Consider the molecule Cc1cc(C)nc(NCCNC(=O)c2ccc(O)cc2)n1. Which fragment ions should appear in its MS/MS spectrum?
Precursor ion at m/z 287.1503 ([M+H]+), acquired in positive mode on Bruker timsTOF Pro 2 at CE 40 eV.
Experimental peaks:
# Mass	I
93.034	144
107.061	23
121.029	999
124.087	79
150.103	412
164.071	197
269.140	24
CCS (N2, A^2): 168.0
